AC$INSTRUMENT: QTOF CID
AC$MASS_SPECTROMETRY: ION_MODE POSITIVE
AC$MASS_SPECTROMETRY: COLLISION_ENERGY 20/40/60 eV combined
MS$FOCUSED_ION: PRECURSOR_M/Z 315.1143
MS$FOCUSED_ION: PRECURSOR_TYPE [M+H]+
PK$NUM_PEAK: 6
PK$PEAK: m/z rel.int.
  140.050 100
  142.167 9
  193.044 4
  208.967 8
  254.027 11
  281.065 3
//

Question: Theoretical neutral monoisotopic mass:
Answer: 314.1067
Question: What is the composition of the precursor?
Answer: C17H16FN2O3+
Question: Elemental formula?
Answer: C17H15FN2O3
Question: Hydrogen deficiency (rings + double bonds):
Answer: 11
Question: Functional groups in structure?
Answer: amide; methoxy; benzene ring; indole; aryl fluoride
Question: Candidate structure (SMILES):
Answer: c1(C(=O)Nc2cc(OC)c(OC)cc2F)cc2ccccc2[nH]1
